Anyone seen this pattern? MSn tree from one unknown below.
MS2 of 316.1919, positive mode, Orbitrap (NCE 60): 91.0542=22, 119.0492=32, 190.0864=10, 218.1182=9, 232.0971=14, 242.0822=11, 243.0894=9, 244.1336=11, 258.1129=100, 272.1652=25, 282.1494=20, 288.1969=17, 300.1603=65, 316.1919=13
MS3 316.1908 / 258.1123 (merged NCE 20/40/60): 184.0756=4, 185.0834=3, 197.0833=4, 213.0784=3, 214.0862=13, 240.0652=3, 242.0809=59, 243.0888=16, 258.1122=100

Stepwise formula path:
C19H26NO3+, minus C4H10 gives C15H16NO3+
Adduct: [M+H]+
Formula: C19H25NO3
Smiles: COc1cc2c(cc1OC)C1=CC(=O)C(CC(C)C)CN1CC2
